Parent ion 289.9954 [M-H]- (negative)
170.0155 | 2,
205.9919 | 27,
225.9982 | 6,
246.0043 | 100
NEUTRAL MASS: 291.0022
FORMULA: C10H5ClF3N3O2
SMILES: O=C(O)c1cnn(-c2ncccc2Cl)c1C(F)(F)F
INSTRUMENT: Orbitrap ID-X
COLLISION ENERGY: NCE 20%
